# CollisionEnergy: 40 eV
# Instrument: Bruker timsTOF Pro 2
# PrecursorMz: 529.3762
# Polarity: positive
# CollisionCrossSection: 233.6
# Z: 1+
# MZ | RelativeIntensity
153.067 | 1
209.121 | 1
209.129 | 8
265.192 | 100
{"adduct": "[2M+H]+", "neutral_mass": "264.1838", "formula": "C15H24N2O2", "fragments": "265.192 C15H25N2O2+, 209.129 C11H17N2O2+", "rdbe": "5", "groups": "amide; pyridine", "name": "N,N-bis(butan-2-yl)-1-methyl-2-oxo-1,2-dihydropyridine-4-carboxamide", "smiles": "CCC(C)N(C(=O)c1ccn(C)c(=O)c1)C(C)CC"}
